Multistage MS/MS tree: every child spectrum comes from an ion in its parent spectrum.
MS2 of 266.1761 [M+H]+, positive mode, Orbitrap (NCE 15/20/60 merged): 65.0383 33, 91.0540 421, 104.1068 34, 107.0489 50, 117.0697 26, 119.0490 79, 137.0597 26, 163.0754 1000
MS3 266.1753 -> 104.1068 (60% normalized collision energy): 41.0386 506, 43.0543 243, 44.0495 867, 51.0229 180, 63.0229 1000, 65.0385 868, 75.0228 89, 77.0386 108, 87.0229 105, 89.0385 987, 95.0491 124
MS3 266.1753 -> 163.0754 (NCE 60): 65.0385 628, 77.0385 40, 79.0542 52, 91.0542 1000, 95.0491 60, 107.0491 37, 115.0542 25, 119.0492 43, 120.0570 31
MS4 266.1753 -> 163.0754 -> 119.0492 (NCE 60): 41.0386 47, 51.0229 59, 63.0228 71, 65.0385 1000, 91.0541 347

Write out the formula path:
C15H24NO3+ -(C10H10O2)-> C5H14NO+
C15H24NO3+ -(C5H13NO)-> C10H11O2+ -(C2H4O)-> C8H7O+
{"formula": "C15H23NO3", "smiles": "CC(C)C(O)CNC(C)c1ccc2c(c1)OCCO2"}
